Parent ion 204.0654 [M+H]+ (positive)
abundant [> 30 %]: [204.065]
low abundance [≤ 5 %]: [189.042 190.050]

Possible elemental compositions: C9H11F2NS (+0.5 ppm), C11H9NO3 (-0.6 ppm), C6H10ClN5O (+3.6 ppm), C5H10N5O2P (+4.5 ppm)
State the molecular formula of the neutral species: C11H9NO3
Precursor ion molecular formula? C11H10NO3+
Degree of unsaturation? 8
Any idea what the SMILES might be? COc1cc(C(=O)O)c2ccccc2n1
Instrument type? Orbitrap ID-X
CE: NCE 20
